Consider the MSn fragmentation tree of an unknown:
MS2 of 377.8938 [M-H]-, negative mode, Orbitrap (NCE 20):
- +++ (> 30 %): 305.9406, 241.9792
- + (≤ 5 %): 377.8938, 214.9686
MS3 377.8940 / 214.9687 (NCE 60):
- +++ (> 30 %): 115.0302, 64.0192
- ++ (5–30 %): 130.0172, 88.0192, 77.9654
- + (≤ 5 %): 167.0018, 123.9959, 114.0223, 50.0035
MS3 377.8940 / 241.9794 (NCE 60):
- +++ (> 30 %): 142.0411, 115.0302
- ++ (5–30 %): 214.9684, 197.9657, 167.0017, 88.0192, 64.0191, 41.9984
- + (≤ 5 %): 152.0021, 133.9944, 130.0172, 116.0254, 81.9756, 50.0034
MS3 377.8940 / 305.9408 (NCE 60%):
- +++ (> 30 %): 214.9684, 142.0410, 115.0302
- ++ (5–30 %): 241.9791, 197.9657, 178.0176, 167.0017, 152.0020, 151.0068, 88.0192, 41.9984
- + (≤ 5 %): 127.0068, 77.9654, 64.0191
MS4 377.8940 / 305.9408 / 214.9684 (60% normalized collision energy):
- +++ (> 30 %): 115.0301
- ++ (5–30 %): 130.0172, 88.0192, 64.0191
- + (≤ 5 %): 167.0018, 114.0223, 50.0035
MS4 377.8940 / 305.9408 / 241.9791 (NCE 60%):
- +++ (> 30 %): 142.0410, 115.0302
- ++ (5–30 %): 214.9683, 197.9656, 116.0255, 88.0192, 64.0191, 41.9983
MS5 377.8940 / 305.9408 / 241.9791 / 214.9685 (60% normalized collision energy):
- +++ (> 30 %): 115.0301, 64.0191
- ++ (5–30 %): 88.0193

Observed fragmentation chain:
C8H7Cl3N3O4S2-, minus CH3Cl2NO2S gives C7H4ClN2O2S-
C8H7Cl3N3O4S2-, minus Cl2H2O2S gives C8H5ClN3O2S-
C8H7Cl3N3O4S2-, minus Cl2H2 gives C8H5ClN3O4S2-, minus CHNO2S gives C7H4ClN2O2S-
C8H7Cl3N3O4S2-, minus Cl2H2 gives C8H5ClN3O4S2-, minus O2S gives C8H5ClN3O2S-, minus CHN gives C7H4ClN2O2S-
1. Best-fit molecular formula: C8H8Cl3N3O4S2
2. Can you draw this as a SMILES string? NS(=O)(=O)c1cc2c(cc1Cl)NC(C(Cl)Cl)NS2(=O)=O
